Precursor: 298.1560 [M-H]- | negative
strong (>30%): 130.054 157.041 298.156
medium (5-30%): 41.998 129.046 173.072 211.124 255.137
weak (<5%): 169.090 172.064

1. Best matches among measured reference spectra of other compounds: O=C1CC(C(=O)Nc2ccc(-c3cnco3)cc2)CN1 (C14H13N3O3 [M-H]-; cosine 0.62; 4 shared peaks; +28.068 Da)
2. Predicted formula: C17H21N3O2
3. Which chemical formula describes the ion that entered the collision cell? C17H20N3O2-
4. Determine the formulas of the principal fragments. 173.072 C10H9N2O-; 157.041 C9H5N2O-; 130.054 C8H6N2-; 129.046 C8H5N2-; 41.998 CNO-
5. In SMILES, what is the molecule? Cc1ncc(-c2ccc(NC(=O)CCC3CCNC3)cc2)o1
6. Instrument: Orbitrap ID-X, MSn scans merged into one pseudo-MS2
7. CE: NCE 20/40/45/60 merged
